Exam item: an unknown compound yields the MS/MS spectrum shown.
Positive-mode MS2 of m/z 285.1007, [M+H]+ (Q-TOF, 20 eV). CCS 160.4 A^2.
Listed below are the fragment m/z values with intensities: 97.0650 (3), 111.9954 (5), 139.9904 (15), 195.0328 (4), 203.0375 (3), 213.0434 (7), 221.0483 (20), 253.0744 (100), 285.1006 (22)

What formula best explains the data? C13H17ClN2O3
Tentative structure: COCC1CC(OC)CN1C(=O)c1ccc(Cl)cn1
